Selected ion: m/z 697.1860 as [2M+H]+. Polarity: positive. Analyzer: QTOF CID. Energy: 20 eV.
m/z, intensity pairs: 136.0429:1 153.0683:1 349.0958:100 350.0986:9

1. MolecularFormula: C17H17ClN2O4
2. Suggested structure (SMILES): CCC(NC(=O)c1ccc(=O)n(C)c1)(C(=O)O)c1ccc(Cl)cc1
